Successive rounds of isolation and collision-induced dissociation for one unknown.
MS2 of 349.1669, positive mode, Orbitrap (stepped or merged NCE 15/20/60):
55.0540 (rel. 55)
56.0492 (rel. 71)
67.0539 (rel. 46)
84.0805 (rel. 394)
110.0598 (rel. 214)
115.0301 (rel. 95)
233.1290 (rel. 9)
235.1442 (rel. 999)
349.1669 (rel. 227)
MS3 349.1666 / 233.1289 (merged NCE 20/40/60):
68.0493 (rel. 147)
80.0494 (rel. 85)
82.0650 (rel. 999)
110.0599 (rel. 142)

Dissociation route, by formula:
C17H22FN4O3+, minus C4H5FN2O gives C13H17N2O2+
1. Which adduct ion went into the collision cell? [M+H]+
2. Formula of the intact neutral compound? C17H21FN4O3
3. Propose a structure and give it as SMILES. Cc1noc(C)c1CCC(=O)N1CCC(Oc2ncc(F)cn2)CC1
